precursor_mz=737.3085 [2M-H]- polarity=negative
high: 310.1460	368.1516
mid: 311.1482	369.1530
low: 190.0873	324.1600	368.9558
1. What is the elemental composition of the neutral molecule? C21H23NO5
2. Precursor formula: C42H45N2O10-
3. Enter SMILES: c1cc(OCC(=O)O)ccc1CCNC(=O)C1Cc2cc(C)c(C)cc2O1
4. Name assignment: 2-(4-{2-[(5,6-dimethyl-2,3-dihydro-1-benzofuran-2-yl)formamido]ethyl}phenoxy)acetic acid
5. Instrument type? Bruker timsTOF Pro 2
6. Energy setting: 20/40/60 eV combined
7. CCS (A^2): 255.7
